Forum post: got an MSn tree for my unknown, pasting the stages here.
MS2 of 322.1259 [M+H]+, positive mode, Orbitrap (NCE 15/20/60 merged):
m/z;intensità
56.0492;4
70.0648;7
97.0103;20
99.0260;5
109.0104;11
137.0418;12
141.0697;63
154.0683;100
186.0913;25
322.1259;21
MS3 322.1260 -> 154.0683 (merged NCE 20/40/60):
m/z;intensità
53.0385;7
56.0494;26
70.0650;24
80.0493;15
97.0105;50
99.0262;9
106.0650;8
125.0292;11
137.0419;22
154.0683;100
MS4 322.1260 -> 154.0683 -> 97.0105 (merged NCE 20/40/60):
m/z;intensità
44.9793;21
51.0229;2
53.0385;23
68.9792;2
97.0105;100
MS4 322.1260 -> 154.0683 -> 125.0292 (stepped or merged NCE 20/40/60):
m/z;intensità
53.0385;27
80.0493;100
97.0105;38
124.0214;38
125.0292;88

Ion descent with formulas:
C20H20NOS+ -(C12H8O)-> C8H12NS+ -(C3H7N)-> C5H5S+
C20H20NOS+ -(C12H8O)-> C8H12NS+ -(C2H5)-> C6H7NS+
{"formula": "C20H19NOS", "smiles": "C1CC1(CNC(=O)Cc1cccc2ccccc12)c1ccsc1"}
